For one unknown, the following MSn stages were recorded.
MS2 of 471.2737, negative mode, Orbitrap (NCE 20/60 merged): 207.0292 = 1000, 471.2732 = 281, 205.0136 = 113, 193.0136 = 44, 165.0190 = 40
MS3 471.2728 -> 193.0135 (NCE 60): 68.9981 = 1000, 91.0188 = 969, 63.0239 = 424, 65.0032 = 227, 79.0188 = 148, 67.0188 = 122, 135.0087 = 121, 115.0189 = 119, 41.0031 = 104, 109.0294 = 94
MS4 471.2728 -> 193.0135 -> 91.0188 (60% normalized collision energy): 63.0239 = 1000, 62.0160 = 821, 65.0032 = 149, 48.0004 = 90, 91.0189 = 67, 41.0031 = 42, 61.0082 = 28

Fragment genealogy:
C28H39O6- -(C19H34O)-> C9H5O5-
adduct	[M-H]-
formula	C28H40O6
smiles	CC(C)CC(c1c(O)c(C=O)c(O)c(C=O)c1O)C1(C)CCC2C1C1C(CCC2(C)O)C1(C)C
